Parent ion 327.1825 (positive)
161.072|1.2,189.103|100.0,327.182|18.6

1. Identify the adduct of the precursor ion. [M+H]+
2. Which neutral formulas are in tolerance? C15H23FN4O3 (-0.6 ppm), C9H24FN8O2P (+2.6 ppm), C18H22N4O2 (+2.9 ppm), C15H26ClF3N2 (+4.8 ppm), C15H23F5N2 (-8.9 ppm); 32 CHNOPSFCl formulas within 10 ppm
3. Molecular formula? C18H22N4O2
4. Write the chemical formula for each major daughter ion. 189.103 C11H13N2O+
5. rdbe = 10
6. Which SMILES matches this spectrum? C1CCCN(c2ncccc2C(=O)Nc2cc(C)cnc2OC)C1
7. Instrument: Bruker timsTOF Pro 2
8. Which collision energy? 20 eV
9. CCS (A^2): 182.2
